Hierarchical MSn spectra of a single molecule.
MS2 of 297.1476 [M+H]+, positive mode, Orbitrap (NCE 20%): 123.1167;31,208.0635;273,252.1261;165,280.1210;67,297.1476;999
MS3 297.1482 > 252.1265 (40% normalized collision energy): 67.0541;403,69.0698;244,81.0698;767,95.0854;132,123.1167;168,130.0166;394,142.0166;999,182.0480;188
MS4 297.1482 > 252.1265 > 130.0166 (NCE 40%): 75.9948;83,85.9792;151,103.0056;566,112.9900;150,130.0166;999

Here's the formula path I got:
C14H22ClN4O+ -(CH3NO)-> C13H19ClN3+ -(C9H14)-> C4H5ClN3+
Which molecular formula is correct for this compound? C14H21ClN4O
SMILES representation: CC(C)(CC1CCCN(c2ncncc2Cl)C1)C(N)=O
Molecule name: 3-[1-(5-chloropyrimidin-4-yl)piperidin-3-yl]-2,2-dimethylpropanamide
